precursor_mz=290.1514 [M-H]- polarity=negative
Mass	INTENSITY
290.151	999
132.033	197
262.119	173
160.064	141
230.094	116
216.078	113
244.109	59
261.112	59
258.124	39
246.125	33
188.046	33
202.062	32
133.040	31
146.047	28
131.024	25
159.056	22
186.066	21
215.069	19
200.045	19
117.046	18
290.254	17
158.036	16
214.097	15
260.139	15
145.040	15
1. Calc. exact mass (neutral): 291.1583
2. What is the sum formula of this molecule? C15H21N3O3
3. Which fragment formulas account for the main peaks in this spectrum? 262.119 C13H16N3O3-; 261.112 C13H15N3O3-; 258.124 C14H16N3O2-; 244.109 C13H14N3O2-; 230.094 C12H12N3O2-; 216.078 C11H10N3O2-; 160.064 C9H8N2O-; 132.033 C7H4N2O-
4. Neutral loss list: C2H4 (ethylene) to 262.119; CH4O (methanol) to 258.124
5. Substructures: amide, methoxy, benzene ring, imidazole
6. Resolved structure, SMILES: CCN(CCOC)C(=O)c1ccc2c(c1)[nH]c(=O)n2CC
7. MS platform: Bruker timsTOF Pro 2
8. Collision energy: 20/40/60 eV combined
9. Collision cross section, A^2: 175.1
